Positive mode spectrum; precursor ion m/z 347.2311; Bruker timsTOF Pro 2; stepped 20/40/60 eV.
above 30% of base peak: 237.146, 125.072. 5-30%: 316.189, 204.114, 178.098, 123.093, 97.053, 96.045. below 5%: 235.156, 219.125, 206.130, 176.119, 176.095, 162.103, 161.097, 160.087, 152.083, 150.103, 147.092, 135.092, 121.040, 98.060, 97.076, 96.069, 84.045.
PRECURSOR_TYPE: [M+H]+
Formula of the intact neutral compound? C16H26N8O
Proposed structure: CCCn1nnnc1CNC1CC(=O)N(C)C1c1c(C)nn(C)c1C
